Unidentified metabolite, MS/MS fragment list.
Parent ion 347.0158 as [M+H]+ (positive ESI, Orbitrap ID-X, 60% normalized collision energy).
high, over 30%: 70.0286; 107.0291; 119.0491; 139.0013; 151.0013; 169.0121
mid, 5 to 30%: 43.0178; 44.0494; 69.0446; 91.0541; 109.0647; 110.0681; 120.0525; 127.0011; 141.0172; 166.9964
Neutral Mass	346.0093
Precursor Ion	C12H12FN2O5S2+
Formula	C12H11FN2O5S2
Rdbe	8
Groups	carboxylic acid, amide, sulfonamide, benzene ring, thiophene, aryl fluoride
Smiles	NC(=O)CC(NS(=O)(=O)c1cc2cc(F)ccc2s1)C(=O)O
